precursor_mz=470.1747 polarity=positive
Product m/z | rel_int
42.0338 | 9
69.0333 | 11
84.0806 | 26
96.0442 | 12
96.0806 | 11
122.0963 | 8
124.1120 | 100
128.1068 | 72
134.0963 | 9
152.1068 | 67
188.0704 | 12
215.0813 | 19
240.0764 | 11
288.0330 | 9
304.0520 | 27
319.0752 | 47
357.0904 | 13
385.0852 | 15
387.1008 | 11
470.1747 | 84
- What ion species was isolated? [M+H]+
- Which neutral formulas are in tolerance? C22H21F2N7O3 (+0.1 ppm), C24H25ClFN5O2 (-1.4 ppm), C19H22F3N7O4 (-2.4 ppm), C18H30Cl2F5N3O (-2.5 ppm), C24H30ClF2NO2S (+4.3 ppm); 126 CHNOPSFCl formulas within 5 ppm
- Which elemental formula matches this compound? C24H25ClFN5O2
- Label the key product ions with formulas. 152.1068 C9H14NO+, 124.1120 C8H14N+, 96.0806 C6H10N+, 96.0442 C5H6NO+, 84.0806 C5H10N+
- Which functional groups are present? amide, methoxy, tertiary amine, aniline nitrogen, benzene ring, piperidine, pyrimidine
- Write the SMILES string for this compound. COc1cc2ncnc(Nc3ccc(F)c(Cl)c3)c2cc1NC(=O)C=CCN1CCCCC1
- Compound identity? Dacomitinib
- Instrument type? Orbitrap ID-X, MSn scans merged into one pseudo-MS2
- Energy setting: merged NCE 20/40/45/60
